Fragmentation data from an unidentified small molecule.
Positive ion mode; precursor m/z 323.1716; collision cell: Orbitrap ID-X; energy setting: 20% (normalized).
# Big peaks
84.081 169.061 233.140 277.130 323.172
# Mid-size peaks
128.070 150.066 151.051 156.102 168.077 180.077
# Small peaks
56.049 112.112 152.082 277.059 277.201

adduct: [M+H]+
neutral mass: 322.1641
precursor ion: C15H23N4O4+
fragments: 277.130 C13H17N4O3+; 233.140 C12H17N4O+; 180.077 C8H10N3O2+; 169.061 C7H9N2O3+; 156.102 C8H14NO2+; 150.066 C7H8N3O+; 128.070 C6H10NO2+; 84.081 C5H10N+
neutral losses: C2H6O (ethanol) to 277.130
diagnostic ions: 84.081 = tetrahydropyridinium (piperidine type)
formula: C15H22N4O4
rdbe: 7
groups: amide, carbamate, piperidine, pyrazole
smiles: CCOC(=O)N1CCC(NC(=O)c2cc3n(n2)CCCO3)CC1
